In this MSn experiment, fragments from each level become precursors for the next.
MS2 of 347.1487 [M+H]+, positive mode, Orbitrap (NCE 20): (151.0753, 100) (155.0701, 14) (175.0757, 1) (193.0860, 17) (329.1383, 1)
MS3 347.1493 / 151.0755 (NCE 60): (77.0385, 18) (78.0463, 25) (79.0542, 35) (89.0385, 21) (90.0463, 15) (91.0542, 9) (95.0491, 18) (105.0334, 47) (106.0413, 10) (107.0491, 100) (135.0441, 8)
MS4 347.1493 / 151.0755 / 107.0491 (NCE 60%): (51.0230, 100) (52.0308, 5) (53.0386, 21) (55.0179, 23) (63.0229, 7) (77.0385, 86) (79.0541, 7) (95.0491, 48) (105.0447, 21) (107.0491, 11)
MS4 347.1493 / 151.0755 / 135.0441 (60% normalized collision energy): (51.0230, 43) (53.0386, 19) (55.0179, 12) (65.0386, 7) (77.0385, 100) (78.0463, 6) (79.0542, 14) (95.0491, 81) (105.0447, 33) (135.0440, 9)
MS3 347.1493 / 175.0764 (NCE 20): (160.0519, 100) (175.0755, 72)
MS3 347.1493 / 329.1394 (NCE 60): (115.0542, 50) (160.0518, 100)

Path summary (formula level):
C19H23O6+, minus C10H12O4 gives C9H11O2+, minus C2H4O gives C7H7O+
C19H23O6+, minus C10H12O4 gives C9H11O2+, minus CH4 gives C8H7O2+
C19H23O6+, minus C8H12O4 gives C11H11O2+
C19H23O6+, minus H2O gives C19H21O5+
What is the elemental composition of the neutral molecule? C19H22O6. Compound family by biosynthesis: Shikimates and Phenylpropanoids / Flavonoids. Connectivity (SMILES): COc1cc(O)c(C(=O)CCc2ccc(OC)c(OC)c2)c(OC)c1. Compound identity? 3-(3,4-dimethoxyphenyl)-1-(2-hydroxy-4,6-dimethoxyphenyl)propan-1-one. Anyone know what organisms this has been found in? Garcinia nervosa.
